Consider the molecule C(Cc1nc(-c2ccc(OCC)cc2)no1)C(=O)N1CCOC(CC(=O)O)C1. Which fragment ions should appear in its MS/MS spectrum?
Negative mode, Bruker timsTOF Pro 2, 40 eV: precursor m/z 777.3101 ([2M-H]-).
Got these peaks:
ms2 <- data.frame(m_z = c(144.067, 261.088, 388.152),
  rel_int = c(5, 18, 100),
  ann = c("C6H10NO3-", NA, "C19H22N3O6-"))
CCS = 259.5
